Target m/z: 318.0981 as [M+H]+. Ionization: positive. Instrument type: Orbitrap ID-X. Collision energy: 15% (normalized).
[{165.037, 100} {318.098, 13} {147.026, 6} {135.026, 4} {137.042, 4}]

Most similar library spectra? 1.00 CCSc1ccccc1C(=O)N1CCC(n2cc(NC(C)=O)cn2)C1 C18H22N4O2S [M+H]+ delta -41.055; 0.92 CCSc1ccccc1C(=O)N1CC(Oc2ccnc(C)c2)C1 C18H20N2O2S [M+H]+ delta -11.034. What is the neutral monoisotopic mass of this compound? 317.0908. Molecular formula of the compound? C17H19NOS2. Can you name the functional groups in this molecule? amide; thioether; benzene ring; thiophene. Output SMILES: c1(SCC)ccccc1C(=O)NCC1(c2ccsc2)CC1.
